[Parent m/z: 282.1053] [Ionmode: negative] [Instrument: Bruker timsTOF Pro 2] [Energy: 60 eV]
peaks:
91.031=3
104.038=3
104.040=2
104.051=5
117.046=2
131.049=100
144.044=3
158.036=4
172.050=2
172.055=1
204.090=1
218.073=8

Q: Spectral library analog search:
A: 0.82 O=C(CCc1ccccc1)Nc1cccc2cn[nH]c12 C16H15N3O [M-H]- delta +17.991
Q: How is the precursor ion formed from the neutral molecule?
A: [M-H]-
Q: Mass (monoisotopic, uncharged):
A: 283.1121
Q: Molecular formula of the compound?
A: C16H14FN3O
Q: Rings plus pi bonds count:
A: 11
Q: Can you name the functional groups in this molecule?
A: amide; benzene ring; pyrazole; aryl fluoride
Q: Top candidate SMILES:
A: O=C(CCc1ccccc1F)Nc1cccc2cn[nH]c12
Q: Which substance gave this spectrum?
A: 3-(2-fluorophenyl)-N-(1H-indazol-7-yl)propanamide
